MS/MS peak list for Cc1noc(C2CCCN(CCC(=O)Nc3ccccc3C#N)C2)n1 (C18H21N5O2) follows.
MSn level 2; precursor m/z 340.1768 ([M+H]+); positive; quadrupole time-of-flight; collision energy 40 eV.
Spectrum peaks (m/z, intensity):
ion at 69.046, 7 C3H5N2+
ion at 81.034, 2 C5H5O+
ion at 96.081, 7 C6H10N+
ion at 124.076, 18 C7H10NO+
ion at 137.071, 12 C7H9N2O+
ion at 180.114, 100 C9H14N3O+
Ion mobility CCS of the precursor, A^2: 184.0
